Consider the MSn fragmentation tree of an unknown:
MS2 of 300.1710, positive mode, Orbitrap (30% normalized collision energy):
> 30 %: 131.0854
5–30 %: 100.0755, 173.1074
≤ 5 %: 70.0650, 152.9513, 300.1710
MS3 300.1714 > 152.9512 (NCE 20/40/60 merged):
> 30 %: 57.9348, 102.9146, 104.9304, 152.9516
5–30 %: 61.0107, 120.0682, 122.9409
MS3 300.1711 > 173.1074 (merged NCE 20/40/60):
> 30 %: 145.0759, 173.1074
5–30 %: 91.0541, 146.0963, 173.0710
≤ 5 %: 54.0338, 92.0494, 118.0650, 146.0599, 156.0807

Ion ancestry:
C17H22N3O2+ -(C6H9NO2)-> C11H13N2+
ADDUCT: [M+H]+
FORMULA: C17H21N3O2
SMILES: CN1CCOC(c2nc(Cc3ccc4c(c3)CCC4)no2)C1
